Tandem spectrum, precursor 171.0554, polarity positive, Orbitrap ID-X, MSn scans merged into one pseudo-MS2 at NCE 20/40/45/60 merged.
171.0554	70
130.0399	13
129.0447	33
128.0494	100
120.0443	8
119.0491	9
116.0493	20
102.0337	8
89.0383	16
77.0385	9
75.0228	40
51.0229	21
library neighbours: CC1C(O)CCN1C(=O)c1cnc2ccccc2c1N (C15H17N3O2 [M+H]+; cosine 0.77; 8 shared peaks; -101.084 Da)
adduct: [M+H-H2O]+
formula: C10H8N2O2
groups: carboxylic acid; benzene ring; pyridine
smiles: Nc1c(C(=O)O)cnc2ccccc12
